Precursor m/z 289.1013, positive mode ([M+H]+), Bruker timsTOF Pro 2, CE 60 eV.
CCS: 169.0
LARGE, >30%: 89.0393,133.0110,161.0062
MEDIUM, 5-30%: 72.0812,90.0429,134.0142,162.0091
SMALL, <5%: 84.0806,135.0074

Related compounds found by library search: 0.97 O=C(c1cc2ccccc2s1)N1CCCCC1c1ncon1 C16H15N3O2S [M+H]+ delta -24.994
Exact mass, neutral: 288.0932
Possible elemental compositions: C15H16N2O2S (+2.7 ppm), C7H20N4O4S2 (+5.0 ppm), C17H14F2O2 (-7.5 ppm); 43 CHNOPSFCl formulas within 10 ppm
What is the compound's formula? C15H16N2O2S
Note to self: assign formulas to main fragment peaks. 161.0062 C9H5OS+, 133.0110 C8H5S+, 72.0812 C4H10N+
What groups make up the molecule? amide; benzene ring; pyrrolidine; thiophene
Structure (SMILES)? O=C(NCC(=O)N1CCCC1)c1csc2ccccc12
